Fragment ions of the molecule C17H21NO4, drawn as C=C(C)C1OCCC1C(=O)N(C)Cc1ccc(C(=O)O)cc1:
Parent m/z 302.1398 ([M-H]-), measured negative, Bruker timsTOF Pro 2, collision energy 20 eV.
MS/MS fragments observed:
107.050 [0.03] | 111.081 [0.02] | 146.061 [0.05] | 168.103 [0.25] | 171.118 [0.09] | 186.092 [0.02] | 228.140 [0.14] | 258.150 [0.86] | 302.140 [1.00]
